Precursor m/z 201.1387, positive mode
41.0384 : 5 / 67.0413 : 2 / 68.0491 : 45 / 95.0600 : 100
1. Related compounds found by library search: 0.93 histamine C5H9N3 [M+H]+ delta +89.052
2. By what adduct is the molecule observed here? [M+H]+
3. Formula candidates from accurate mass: C13H16N2 (+0.4 ppm)
4. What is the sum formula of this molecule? C13H16N2
5. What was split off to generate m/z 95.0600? C8H10
6. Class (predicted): Benzenoids > Benzene and substituted derivatives > Xylenes
7. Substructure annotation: benzene ring, imidazole
8. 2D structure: Cc1cccc(C(C)c2cnc[nH]2)c1C
9. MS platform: Orbitrap ID-X
10. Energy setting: NCE 60%
